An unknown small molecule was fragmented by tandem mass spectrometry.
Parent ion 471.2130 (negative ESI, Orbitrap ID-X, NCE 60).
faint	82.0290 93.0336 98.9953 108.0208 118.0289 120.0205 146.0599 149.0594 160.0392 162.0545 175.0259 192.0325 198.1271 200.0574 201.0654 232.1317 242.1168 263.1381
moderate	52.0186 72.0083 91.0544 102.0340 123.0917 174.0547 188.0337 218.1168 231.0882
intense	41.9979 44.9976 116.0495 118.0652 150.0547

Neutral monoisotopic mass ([M+HCOO]-): 471.2130 - 44.9982 = 426.2148 Da
Accurate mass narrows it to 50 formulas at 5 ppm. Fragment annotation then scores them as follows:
C19H31ClN6O3 +0.4 ppm, 100%
C18H31N6O4P +0.8 ppm, 100%
C24H30N2O5 -1.6 ppm, 100%
Rather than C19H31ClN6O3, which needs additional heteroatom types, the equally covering C24H30N2O5 is selected (-1.6 ppm, RDBE 11).
Fragment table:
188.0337 C10H6NO3-, loss of C15H25NO4
150.0547 C8H8NO2-, loss of C17H23NO5
118.0652 C8H8N-, loss of C17H23NO7
116.0495 C8H6N-, loss of C17H25NO7
52.0186 C3H2N-, loss of C22H29NO7
44.9976 CHO2-, loss of C24H30N2O5
41.9979 CNO-, loss of C24H31NO6; cyanate
Taken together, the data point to COC(=O)C(Cc1ccccc1)NC(=O)C(CC(C)C)NC(=O)c1ccc(OC)cc1 (C24H30N2O5).
